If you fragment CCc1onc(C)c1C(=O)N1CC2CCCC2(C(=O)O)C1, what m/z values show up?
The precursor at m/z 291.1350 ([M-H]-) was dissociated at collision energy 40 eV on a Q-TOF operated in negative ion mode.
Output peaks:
110.0609 100
165.0666 45
153.0668 18
137.0482 11
166.0751 11
108.0451 9
151.0516 8
95.0371 8
69.0345 7
83.0496 6
247.1440 6
124.0277 6
